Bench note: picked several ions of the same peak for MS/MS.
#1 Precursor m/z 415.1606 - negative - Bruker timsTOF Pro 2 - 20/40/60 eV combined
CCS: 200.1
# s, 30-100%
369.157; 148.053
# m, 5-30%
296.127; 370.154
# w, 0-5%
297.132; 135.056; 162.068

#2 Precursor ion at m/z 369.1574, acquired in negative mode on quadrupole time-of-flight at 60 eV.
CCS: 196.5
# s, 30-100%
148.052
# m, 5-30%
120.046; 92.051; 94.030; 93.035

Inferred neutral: 370.1624 from 415.1606 as [M+HCOO]-, 370.1647 from 369.1574 as [M-H]-
FORMULA: C19H22N4O4
FRAGMENTS: from the [M+HCOO]- precursor, 369.157 C19H21N4O4-; 148.053 C7H6N3O-; 135.056 C7H7N2O-
SMILES: CCOC(=O)N1CCc2nn(CC(=O)NCc3ccccc3)c(=O)cc2C1
